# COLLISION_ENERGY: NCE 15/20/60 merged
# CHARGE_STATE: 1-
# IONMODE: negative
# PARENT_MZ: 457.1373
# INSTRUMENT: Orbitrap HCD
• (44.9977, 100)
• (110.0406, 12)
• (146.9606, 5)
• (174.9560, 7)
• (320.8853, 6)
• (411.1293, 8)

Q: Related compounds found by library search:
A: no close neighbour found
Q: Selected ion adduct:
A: [M+HCOO]-
Q: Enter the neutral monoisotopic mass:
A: 412.1387
Q: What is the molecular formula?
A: C26H18F2N2O
Q: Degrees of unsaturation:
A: 18
Q: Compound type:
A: Anthracenes
Q: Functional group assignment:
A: ketone; benzene ring; pyridine; aryl fluoride
Q: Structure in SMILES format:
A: O=C1c2ccccc2C(Cc2ccnc(F)c2)(Cc2ccnc(F)c2)c2ccccc21
